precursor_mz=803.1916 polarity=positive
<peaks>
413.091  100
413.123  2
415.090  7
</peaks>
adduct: [2M+Na]+
formula: C17H16ClFN6O2
precursor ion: C34H32Cl2F2N12NaO4+
instrument: Bruker timsTOF Pro 2
collision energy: 60 eV
ccs: 279.7
